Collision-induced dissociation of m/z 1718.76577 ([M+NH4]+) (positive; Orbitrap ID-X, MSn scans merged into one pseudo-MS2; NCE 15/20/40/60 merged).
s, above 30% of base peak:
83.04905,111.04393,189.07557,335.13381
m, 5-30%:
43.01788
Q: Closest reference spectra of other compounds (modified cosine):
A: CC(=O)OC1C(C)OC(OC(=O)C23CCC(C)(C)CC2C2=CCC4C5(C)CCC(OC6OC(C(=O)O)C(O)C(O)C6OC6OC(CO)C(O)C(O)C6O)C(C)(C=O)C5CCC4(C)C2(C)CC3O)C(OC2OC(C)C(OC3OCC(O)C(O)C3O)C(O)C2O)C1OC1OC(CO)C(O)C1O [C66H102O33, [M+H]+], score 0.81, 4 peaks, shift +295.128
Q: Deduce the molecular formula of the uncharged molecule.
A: C77H120O41
Q: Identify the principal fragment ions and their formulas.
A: 189.07557 C8H13O5+; 111.04393 C6H7O2+; 83.04905 C5H7O+; 43.01788 C2H3O+
Q: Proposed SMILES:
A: CC(=O)OC1C(C)OC(OC(=O)C23CCC(C)(C)CC2C2=CCC4C5(C)CCC(OC6OC(C(=O)O)C(O)C(OC7OCC(O)C(O)C7O)C6OC6OC(CO)C(O)C(O)C6O)C(C)(C=O)C5CCC4(C)C2(C)CC3)C(OC2OC(C)C(OC3OCC(O)C(OC4OCC(O)C(O)C4O)C3O)C(OC3OC(CO)C(O)C(O)C3O)C2O)C1O
